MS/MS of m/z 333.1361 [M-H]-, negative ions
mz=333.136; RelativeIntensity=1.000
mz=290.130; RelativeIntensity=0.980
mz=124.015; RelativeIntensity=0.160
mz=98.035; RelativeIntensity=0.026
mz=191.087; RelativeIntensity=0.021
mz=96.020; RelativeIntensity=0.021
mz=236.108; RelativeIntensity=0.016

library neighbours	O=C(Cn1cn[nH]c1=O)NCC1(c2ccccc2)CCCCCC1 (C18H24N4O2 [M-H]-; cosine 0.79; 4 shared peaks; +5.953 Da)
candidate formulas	C19H18N4O2 (+1.2 ppm), C19H26OS2 (+2.6 ppm), C10H25Cl2FN6O (-5.1 ppm), C16H24F2O3S (+5.8 ppm); 58 CHNOPSFCl formulas within 10 ppm
formula	C19H18N4O2
smiles	O=C(Cn1cn[nH]c1=O)N1Cc2ccccc2C(c2ccccc2)C1
name	4-[2-oxo-2-(4-phenyl-1,2,3,4-tetrahydroisoquinolin-2-yl)ethyl]-4,5-dihydro-1H-1,2,4-triazol-5-one
instrument	Bruker timsTOF Pro 2
collision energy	20 eV
ccs	179.9
